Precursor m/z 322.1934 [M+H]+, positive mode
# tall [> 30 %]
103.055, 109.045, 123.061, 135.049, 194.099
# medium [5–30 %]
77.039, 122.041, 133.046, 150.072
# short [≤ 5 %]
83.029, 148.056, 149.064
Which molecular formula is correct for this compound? C17H24FN3O2
Fragment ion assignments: 194.099 C11H13FNO+, 150.072 C9H9FN+, 135.049 C8H6FN+, 133.046 C9H6F+, 109.045 C7H6F+
Structurally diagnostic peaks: 109.045 = fluorobenzyl
Can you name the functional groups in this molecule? amide; primary amine; tertiary amine; benzene ring; piperidine; morpholine; aryl fluoride
Elucidated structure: NC1CCCN(C(=O)C(c2cccc(F)c2)N2CCOCC2)C1
Instrument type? Bruker timsTOF Pro 2
Energy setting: 60 eV
CCS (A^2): 174.5
